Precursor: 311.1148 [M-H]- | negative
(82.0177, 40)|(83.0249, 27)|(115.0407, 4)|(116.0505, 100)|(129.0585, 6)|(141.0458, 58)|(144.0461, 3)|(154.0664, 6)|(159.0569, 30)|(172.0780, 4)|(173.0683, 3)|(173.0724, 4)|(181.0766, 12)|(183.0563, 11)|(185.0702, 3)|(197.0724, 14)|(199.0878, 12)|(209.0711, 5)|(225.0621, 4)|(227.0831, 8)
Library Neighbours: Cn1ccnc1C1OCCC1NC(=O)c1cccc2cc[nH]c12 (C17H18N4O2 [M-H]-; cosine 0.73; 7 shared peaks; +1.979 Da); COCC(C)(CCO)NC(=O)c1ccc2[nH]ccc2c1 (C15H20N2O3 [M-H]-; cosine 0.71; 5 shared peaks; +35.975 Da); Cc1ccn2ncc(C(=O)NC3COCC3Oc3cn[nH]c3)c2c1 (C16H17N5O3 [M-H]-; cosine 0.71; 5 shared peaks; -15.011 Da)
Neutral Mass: 312.1222
Candidate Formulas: C16H16N4O3 (-0.5 ppm), C11H17ClN8O (+2.2 ppm), C13H25FO3S2 (-2.7 ppm), C9H21FN6OS2 (+5.9 ppm), C9H21N4O6P (+7.1 ppm); 41 CHNOPSFCl formulas within 10 ppm
Formula: C16H16N4O3
Fragments: 199.0878 C12H11N2O-, 197.0724 C12H9N2O-, 181.0766 C12H9N2-, 159.0569 C9H7N2O-, 141.0458 C9H5N2-, 116.0505 C8H6N-, 83.0249 C3H3N2O-, 82.0177 C3H2N2O-
Name: N-[(3S,4S)-4-(1H-pyrazol-4-yloxy)oxolan-3-yl]-1H-indole-7-carboxamide
Smiles: O=C(NC1COCC1Oc1cn[nH]c1)c1cccc2cc[nH]c12
Instrument: Bruker timsTOF Pro 2
Collision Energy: 40 eV
Ccs: 169.3
